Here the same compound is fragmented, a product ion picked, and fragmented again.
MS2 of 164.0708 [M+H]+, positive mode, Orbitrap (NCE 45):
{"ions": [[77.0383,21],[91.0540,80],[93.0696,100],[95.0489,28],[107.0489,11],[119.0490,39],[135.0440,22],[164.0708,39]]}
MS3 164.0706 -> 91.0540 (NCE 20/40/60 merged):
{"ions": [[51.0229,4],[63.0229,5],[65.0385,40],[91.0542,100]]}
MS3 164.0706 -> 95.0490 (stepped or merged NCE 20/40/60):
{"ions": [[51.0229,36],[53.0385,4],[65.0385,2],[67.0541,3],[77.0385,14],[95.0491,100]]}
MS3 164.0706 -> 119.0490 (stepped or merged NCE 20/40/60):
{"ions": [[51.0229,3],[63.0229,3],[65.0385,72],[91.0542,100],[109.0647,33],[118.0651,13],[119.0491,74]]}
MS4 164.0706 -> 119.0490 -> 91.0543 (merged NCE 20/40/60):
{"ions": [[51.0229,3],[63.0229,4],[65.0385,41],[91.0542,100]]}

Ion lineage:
C9H10NO2+ -(C2H3NO2)-> C7H7+
C9H10NO2+ -(C3H3NO)-> C6H7O+
C9H10NO2+ -(CH3NO)-> C8H7O+ -(CO)-> C7H7+
- Chemical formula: C9H9NO2
- Assigned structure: O=C(O)c1ccc2c(c1)CNC2
- Which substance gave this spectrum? Isoindoline-5-carboxylic acid
